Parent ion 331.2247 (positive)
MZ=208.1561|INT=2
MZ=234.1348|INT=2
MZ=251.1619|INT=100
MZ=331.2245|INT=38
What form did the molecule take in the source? [M+H]+
Composition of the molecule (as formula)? C17H26N6O
Ion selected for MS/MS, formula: C17H27N6O+
Best-matching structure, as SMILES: CCc1nnc2n1CCN(C1CN(C(=O)NC3C=CCCC3)C1)C2
MS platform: Bruker timsTOF Pro 2
Energy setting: 20 eV
CCS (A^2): 183.4
